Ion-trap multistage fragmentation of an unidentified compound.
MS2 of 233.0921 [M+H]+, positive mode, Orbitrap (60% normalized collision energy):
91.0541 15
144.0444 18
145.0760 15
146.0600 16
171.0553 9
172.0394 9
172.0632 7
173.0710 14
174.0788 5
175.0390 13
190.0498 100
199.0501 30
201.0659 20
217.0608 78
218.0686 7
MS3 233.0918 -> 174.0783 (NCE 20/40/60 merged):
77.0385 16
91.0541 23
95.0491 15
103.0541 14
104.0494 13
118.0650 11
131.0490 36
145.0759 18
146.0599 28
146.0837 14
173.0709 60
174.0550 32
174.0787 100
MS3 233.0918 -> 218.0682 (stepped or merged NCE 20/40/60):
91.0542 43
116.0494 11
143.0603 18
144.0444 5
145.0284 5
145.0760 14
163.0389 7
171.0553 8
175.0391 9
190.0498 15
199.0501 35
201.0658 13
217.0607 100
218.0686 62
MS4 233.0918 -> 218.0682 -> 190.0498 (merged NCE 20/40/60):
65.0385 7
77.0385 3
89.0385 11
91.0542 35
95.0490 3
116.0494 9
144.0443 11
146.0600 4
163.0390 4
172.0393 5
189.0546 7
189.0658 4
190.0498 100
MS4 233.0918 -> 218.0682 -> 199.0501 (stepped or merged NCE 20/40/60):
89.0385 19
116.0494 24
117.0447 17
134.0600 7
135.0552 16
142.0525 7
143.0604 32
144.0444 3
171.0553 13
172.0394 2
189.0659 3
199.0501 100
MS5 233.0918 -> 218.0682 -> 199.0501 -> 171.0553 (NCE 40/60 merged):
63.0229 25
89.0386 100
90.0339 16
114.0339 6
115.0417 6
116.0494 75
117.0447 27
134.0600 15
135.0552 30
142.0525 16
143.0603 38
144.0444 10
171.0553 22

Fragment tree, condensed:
C12H13N2O3+ -(C2H3O2)-> C10H10N2O+
C12H13N2O3+ -(CH3)-> C11H10N2O3+ -(CH2N)-> C10H8NO3+
C12H13N2O3+ -(CH3)-> C11H10N2O3+ -(H3O)-> C11H7N2O2+ -(CO)-> C10H7N2O+
FORMULA: C12H12N2O3
SMILES: c1c(C(=O)O)ccc(OC)c1-c1ccnn1C
